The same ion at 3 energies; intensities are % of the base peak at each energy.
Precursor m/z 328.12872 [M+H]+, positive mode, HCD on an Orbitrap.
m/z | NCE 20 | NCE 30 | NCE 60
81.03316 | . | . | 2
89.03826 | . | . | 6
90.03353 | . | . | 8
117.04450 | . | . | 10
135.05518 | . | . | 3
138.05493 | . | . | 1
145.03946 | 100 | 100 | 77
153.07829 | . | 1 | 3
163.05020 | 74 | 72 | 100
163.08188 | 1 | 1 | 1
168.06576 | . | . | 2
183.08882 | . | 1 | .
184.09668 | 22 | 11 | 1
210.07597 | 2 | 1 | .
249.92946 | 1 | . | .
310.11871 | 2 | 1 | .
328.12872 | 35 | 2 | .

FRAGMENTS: 184.09668 C9H14NO3+; 145.03946 C8H5N2O+; 117.04450 C7H5N2+
FORMULA: C17H17N3O4
SMILES: COc1cc(NC(=O)c2n[nH]c3ccccc23)cc(OC)c1OC
